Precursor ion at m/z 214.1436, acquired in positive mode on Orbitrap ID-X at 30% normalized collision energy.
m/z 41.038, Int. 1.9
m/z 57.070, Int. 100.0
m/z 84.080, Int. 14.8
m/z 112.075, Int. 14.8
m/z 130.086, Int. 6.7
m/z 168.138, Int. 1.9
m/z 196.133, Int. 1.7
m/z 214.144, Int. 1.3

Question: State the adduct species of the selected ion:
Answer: [M+H]+
Question: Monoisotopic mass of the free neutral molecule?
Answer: 213.1365
Question: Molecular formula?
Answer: C11H19NO3
Question: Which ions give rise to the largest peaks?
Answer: 130.086 C6H12NO2+, 112.075 C6H10NO+, 84.080 C5H10N+, 57.070 C4H9+
Question: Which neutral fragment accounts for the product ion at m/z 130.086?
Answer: C5H8O
Question: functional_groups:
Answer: carboxylic acid, amide, piperidine
Question: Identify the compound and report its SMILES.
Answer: CC(C)(C)C(=O)N1CCCC(C(=O)O)C1
